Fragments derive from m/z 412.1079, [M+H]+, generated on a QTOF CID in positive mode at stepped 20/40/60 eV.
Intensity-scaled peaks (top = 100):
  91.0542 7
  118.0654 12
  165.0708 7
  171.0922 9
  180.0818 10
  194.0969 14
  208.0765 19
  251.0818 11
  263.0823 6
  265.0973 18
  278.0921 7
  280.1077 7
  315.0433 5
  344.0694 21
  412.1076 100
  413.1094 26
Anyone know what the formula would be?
C19H17N5O4S
Inferred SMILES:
O=c1[nH]c(=O)c2cc(S(=O)(=O)NCc3cccc(Cn4ccnc4)c3)ccc2[nH]1
Which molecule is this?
N-({3-[(1H-imidazol-1-yl)methyl]phenyl}methyl)-2,4-dioxo-1,2,3,4-tetrahydroquinazoline-6-sulfonamide
